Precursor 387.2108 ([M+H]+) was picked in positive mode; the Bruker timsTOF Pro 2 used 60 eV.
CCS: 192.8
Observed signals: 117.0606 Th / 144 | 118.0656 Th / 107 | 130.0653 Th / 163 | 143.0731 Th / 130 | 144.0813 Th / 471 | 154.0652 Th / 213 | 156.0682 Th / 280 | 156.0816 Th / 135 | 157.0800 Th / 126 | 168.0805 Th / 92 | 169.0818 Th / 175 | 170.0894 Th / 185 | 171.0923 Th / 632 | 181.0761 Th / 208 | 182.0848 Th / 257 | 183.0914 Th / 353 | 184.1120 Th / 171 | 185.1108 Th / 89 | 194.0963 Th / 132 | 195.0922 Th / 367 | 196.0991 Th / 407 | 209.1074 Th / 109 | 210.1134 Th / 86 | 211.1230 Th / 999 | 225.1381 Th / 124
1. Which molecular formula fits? C20H24F2N6
2. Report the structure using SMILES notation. CC1(C)Cc2c(cnn2-c2ccccc2)CN(Cc2ncnn2CC(F)F)C1
